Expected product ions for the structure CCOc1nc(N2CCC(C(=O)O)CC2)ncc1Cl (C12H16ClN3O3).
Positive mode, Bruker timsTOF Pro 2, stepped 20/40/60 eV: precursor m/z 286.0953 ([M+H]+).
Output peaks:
Abundant (> 30 %): 286.0960 [C12H17ClN3O3+],212.0594 [C9H11ClN3O+],258.0649 [C10H13ClN3O3+],158.0123 [C5H5ClN3O+],184.0279 [C7H7ClN3O+]
Less abundant (5–30 %): 240.0543 [C10H11ClN3O2+],128.9855 [C4H2ClN2O+],268.0857 [C12H15ClN3O2+]
Collision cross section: 164.9
